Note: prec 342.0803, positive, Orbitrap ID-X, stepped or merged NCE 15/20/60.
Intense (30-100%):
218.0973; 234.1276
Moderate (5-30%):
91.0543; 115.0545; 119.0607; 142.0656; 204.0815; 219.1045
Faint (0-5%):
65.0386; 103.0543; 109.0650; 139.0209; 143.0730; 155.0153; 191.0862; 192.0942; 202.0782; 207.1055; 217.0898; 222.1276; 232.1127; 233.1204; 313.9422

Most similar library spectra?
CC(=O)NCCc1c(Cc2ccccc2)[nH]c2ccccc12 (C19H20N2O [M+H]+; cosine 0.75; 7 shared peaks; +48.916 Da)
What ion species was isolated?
[M+H]+
Proposed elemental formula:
C18H15NO4S
Assigned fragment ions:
142.0656 C10H8N+, 115.0545 C9H7+, 91.0543 C7H7+
Structural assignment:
C#CC1OC(=O)N(S(=O)(=O)c2ccc(C)cc2)c2cccc(C)c21
